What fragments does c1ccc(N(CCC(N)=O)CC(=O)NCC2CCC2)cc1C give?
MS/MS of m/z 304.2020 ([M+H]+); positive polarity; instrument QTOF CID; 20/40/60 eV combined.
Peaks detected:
245.1657: 100
120.0813: 53
98.0969: 31
191.1185: 26
134.0968: 18
304.2030: 14
233.1657: 9
174.0918: 7
CCS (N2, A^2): 179.1
